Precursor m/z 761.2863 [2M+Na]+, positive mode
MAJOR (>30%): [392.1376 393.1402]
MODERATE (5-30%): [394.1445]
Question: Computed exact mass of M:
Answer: 369.1477
Question: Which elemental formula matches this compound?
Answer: C23H19N3O2
Question: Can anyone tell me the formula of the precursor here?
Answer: C46H38N6NaO4+
Question: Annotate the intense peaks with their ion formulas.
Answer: 392.1376 C23H19N3NaO2+
Question: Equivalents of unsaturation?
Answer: 16
Question: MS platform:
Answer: Bruker timsTOF Pro 2
Question: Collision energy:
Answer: 20 eV
Question: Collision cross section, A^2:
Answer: 266.0
